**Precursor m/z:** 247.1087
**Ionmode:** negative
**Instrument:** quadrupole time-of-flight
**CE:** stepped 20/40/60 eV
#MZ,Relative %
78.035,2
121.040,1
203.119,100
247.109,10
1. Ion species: [M-H]-
2. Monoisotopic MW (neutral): 248.1161
3. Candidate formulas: C13H16N2O3 (-0.5 ppm), C10H17FN2O4 (-5.1 ppm), C11H21O4P (-7.1 ppm), C12H21ClO3 (-7.8 ppm); 10 CHNOPSFCl formulas within 10 ppm
4. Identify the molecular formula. C13H16N2O3
5. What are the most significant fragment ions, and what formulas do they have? 203.119 C12H15N2O-
6. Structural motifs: carboxylic acid; amide; pyridine; piperidine
7. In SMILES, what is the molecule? n1ccccc1C(=O)N1CCCCC1CC(=O)O
8. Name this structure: 2-[1-(pyridine-2-carbonyl)piperidin-2-yl]acetic acid
